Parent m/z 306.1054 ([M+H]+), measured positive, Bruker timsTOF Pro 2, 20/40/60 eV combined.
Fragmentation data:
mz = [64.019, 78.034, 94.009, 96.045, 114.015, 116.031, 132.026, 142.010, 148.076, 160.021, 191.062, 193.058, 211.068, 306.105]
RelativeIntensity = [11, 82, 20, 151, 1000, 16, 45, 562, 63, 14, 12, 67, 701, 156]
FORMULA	C15H13F2N3O2
GROUPS	amide, pyridine, pyrrolidine, aryl fluoride
NAME	3,5-difluoro-2-[3-(pyridin-2-yloxy)pyrrolidine-1-carbonyl]pyridine
SMILES	O=C(c1ncc(F)cc1F)N1CCC(Oc2ccccn2)C1
